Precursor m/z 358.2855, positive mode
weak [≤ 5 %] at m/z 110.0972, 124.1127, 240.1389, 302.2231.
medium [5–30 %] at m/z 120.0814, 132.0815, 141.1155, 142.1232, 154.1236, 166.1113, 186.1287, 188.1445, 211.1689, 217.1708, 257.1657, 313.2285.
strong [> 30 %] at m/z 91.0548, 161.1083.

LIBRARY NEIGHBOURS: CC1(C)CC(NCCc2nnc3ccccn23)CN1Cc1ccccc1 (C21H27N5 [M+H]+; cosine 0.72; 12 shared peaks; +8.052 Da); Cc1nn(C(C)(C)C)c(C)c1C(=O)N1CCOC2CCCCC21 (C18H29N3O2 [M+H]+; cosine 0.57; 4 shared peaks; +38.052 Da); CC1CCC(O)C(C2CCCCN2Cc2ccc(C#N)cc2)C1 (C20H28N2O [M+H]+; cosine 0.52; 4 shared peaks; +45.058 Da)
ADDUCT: [M+H]+
FORMULA: C22H35N3O
FRAGMENTS: 257.1657 C16H21N2O+, 217.1708 C14H21N2+, 211.1689 C11H21N3O+, 161.1083 C10H13N2+, 91.0548 C7H7+
SMILES: CN(C)C(=O)C1(CNC2CN(Cc3ccccc3)C(C)(C)C2)CCCC1
INSTRUMENT: Bruker timsTOF Pro 2
COLLISION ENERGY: 40 eV
CCS: 185.0
